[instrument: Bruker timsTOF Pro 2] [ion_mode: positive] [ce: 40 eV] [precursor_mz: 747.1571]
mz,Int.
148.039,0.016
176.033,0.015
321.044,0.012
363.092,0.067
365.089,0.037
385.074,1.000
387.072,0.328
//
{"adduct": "[2M+Na]+", "neutral_mass": "362.0833", "formula": "C18H16ClFN2O3", "name": "N-(2-chloro-4-fluorophenyl)-2-(2-oxo-2,3-dihydro-1,3-benzoxazol-3-yl)-N-(propan-2-yl)acetamide", "smiles": "CC(C)N(C(=O)Cn1c(=O)oc2ccccc21)c1ccc(F)cc1Cl"}
